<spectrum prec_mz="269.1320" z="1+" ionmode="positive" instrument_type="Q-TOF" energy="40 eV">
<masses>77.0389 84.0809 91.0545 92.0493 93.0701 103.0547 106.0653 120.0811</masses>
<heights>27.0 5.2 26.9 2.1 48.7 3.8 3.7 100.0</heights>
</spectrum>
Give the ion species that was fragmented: [M+H]+. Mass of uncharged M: 268.1245. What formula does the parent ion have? C13H21N2O2S+. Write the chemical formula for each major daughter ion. 120.0811 C8H10N+, 93.0701 C7H9+, 91.0545 C7H7+, 84.0809 C5H10N+, 77.0389 C6H5+. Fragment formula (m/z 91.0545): C7H7+. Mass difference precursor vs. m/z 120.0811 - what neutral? C5H11NO2S. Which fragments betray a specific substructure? 84.0809 = tetrahydropyridinium (piperidine type); 77.0389 = phenyl. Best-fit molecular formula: C13H20N2O2S. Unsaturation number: 5. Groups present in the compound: aniline nitrogen; sulfonamide; benzene ring; piperidine. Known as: N-(3,4-dimethylphenyl)piperidine-1-sulfonamide. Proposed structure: Cc1ccc(NS(=O)(=O)N2CCCCC2)cc1C.
